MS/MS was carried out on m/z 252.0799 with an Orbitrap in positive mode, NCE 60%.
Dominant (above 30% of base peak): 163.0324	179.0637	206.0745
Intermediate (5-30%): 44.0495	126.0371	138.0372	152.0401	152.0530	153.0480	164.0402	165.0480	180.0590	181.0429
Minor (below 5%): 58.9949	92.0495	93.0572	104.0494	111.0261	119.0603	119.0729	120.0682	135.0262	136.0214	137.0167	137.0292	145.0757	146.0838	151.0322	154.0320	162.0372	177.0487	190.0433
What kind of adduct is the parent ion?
[M+H]+
Enter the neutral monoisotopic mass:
251.0728
Which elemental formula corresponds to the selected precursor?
C11H14N3O2S+
What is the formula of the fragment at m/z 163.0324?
C8H7N2S+
Best-fit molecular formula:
C11H13N3O2S
Can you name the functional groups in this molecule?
carboxylic acid; aniline nitrogen; thiophene; pyrimidine
Top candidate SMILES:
Cc1sc2ncnc(NC(C)C(=O)O)c2c1C
Compound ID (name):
2-(5,6-Dimethyl-thieno[2,3-d]pyrimidin-4-ylamino)-propionic acid
